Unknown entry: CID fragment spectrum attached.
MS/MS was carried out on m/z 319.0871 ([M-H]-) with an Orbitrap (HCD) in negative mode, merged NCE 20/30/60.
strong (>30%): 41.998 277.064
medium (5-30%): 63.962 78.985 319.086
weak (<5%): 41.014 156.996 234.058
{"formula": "C14H16N4O3S", "groups": "guanidine, benzene ring", "smiles": "NC(N)=NC(=O)c1cc(S(C)(=O)=O)c(-n2cccc2)cc1C", "name": "Eniporide"}
